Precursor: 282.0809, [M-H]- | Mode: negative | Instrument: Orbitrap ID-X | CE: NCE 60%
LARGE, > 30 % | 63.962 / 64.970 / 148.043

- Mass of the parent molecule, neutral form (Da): 283.0878
- Write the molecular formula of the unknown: C13H17NO4S
- Give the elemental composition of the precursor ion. C13H16NO4S-
- What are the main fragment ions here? 148.043 C5H10NO2S-, 64.970 HO2S-, 63.962 O2S-
- Report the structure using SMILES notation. Cc1ccc(C(=O)O)cc1S(=O)(=O)N1CCCCC1
